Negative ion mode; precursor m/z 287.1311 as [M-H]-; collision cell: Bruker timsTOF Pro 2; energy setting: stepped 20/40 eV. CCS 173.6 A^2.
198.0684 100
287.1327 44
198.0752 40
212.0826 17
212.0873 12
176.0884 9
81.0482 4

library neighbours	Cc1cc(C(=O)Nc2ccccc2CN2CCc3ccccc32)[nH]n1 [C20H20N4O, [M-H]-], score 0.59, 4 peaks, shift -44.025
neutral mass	288.1386
formula	C15H17FN4O
rdbe	9
smiles	Cc1cc(C(=O)N2CCN(c3ccccc3F)CC2)[nH]n1
